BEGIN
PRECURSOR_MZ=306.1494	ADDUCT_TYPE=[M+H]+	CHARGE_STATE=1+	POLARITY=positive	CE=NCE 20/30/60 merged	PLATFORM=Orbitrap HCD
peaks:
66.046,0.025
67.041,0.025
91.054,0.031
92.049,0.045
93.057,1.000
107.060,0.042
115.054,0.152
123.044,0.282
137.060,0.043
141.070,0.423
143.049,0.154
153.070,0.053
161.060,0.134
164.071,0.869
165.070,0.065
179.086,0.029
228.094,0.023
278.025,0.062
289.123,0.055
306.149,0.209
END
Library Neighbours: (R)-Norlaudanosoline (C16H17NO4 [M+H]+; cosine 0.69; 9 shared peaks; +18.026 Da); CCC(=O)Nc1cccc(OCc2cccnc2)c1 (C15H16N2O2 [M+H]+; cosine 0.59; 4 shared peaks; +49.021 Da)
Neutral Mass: 305.1416
Candidate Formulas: C12H21ClFN5O (+0.8 ppm), C20H19NO2 (+1.8 ppm), C10H17F2N7O2 (+3.1 ppm), C12H23N3O4S (+3.9 ppm), C15H20ClN5 (+4.6 ppm); 16 CHNOPSFCl formulas within 5 ppm
Formula: C20H19NO2
Fragments: 165.070 C13H9+; 164.071 C9H10NO2+; 161.060 C10H9O2+; 143.049 C10H7O+; 141.070 C11H9+; 123.044 C7H7O2+; 115.054 C9H7+; 93.057 C6H7N+
Class: Organoheterocyclic compounds > Tetrahydroisoquinolines
Groups: phenol; secondary amine; benzene ring
Smiles: Oc1cc2c(cc1O)C(Cc1cccc3ccccc13)NCC2
